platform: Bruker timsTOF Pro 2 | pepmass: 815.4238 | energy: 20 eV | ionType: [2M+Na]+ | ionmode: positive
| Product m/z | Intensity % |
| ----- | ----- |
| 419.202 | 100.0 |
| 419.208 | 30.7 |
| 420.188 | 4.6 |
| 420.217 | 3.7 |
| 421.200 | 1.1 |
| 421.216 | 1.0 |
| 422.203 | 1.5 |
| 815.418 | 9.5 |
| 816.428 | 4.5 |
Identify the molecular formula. C22H28N4O3.
